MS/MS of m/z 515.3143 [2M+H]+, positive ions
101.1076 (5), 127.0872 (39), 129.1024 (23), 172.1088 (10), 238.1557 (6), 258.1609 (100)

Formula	C12H20FN3O2
Fragments	258.1609 C12H21FN3O2+, 129.1024 C6H13N2O+, 127.0872 C6H11N2O+
Groups	lactam, urea, piperazine
Smiles	CCN1CCN(C(=O)NC2CC(C)(F)C2)CC1=O
Instrument	Bruker timsTOF Pro 2
Collision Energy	20/40/60 eV combined
Ccs	221.8
